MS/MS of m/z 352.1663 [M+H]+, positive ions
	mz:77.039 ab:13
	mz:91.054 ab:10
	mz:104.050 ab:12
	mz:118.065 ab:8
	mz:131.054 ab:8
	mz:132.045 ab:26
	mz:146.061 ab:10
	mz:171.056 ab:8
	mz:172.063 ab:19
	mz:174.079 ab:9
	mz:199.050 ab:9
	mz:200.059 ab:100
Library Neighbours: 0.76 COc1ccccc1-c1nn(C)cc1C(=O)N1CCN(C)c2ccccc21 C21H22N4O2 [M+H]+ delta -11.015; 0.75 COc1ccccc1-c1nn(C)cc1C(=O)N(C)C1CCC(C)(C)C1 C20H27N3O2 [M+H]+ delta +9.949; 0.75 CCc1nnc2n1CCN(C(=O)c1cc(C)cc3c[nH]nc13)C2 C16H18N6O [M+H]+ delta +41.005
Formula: C20H21N3O3
Fragments: 200.059 C11H8N2O2+; 174.079 C10H10N2O+; 172.063 C10H8N2O+; 146.061 C9H8NO+; 132.045 C8H6NO+; 104.050 C7H6N+; 91.054 C7H7+; 77.039 C6H5+
Groups: amide; methoxy; benzene ring; pyrazole
Smiles: c1(COC)cccc(NC(=O)c2cn(C)nc2-c2ccccc2OC)c1
Instrument: Bruker timsTOF Pro 2
Collision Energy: 60 eV
Ccs: 189.1
